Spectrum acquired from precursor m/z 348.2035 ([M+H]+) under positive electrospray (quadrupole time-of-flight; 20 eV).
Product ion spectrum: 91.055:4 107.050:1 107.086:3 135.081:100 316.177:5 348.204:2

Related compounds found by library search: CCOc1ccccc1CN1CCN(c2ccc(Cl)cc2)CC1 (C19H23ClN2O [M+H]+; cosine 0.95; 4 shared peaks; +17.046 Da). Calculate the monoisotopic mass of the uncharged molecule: 347.1957. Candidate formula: C17H25N5O3. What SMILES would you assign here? CCOc1ccccc1Cn1nnnc1N1CCC(CO)(OC)CC1.
